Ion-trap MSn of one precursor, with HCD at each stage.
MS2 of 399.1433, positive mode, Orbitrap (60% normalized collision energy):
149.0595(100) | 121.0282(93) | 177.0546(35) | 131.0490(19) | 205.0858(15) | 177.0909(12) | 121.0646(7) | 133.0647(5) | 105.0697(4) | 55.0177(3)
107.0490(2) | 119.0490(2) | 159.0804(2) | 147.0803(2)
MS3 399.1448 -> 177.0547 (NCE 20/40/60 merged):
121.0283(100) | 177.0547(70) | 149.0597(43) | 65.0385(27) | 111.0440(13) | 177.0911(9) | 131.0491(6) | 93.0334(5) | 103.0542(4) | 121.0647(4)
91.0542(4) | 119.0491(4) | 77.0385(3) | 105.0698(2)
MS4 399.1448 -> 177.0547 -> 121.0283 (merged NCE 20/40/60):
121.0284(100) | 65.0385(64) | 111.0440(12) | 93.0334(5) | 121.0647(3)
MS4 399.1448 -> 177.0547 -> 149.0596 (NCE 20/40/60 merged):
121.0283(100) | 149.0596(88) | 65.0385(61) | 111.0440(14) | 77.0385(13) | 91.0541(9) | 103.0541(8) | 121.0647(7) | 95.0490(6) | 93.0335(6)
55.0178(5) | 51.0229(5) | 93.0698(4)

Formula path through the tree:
C22H23O7+ -(C12H14O4)-> C10H9O3+ -(C3H4O)-> C7H5O2+
C22H23O7+ -(C12H14O4)-> C10H9O3+ -(CO)-> C9H9O2+
- The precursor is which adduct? [M+H]+
- So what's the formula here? C22H22O7
- Output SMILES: CCOc1ccc(C(=O)CCC(=O)OCC(=O)c2ccc3c(c2)OCCO3)cc1
